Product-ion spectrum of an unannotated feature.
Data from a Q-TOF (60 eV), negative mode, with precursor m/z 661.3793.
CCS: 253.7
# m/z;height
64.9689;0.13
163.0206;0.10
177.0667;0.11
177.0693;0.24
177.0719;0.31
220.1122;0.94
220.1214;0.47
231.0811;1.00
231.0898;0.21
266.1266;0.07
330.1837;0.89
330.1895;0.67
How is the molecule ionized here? [2M-H]-. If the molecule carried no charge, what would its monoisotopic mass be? 331.1930. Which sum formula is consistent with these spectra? C15H29N3O3S. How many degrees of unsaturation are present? 3. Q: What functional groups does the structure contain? amide; sulfonamide; piperidine. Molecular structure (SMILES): C1CCC(CC(=O)NCCNS(=O)(=O)N2CCCC(C)C2)C1.
